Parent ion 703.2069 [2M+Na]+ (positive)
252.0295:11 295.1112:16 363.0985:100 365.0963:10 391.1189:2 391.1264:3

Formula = C15H20N2O5S
Fragments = 363.0985 C15H20N2NaO5S+
Smiles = CC(=O)Nc1cc(S(=O)(=O)N2CCCCC2C(=O)O)ccc1C
Name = 1-(3-acetamido-4-methylbenzenesulfonyl)piperidine-2-carboxylic acid
Instrument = Bruker timsTOF Pro 2
Collision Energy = 40 eV
Ccs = 254.7
